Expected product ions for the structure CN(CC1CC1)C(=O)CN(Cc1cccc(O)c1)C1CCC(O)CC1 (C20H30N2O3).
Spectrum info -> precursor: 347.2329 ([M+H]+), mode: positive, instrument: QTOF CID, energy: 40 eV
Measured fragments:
large, >30%	107.0496 [C7H7O+]
medium, 5-30%	136.0764 [C8H10NO+] 234.1497 [C14H20NO2+]
small, <5%	77.0389 [C6H5+] 79.0546 [C6H7+] 81.0702 [C6H9+] 86.0970 [C5H12N+]
Ion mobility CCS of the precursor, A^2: 188.7
